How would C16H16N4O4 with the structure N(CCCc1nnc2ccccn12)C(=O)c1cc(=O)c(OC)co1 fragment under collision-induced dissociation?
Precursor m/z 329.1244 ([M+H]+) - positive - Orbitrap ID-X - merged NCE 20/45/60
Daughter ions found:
m/z:
93.045,127.039,132.056,133.063,146.071,160.087,203.093,329.124
rel_int:
15.8,8.1,6.0,2.8,3.9,62.0,23.1,100.0
